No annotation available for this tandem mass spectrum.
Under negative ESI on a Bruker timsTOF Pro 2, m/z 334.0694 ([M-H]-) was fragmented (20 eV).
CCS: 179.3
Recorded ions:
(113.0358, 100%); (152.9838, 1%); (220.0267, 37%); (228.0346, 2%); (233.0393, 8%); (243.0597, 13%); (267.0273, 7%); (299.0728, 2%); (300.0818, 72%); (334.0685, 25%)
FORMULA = C15H17N3O2S2
GROUPS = amide; thioether; thiophene
SMILES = CNC(=O)CNC(=O)c1c(-n2cccc2)sc2c1CCSC2
NAME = N-methyl-2-{[2-(1H-pyrrol-1-yl)-4H,5H,7H-thieno[2,3-c]thiopyran-3-yl]formamido}acetamide
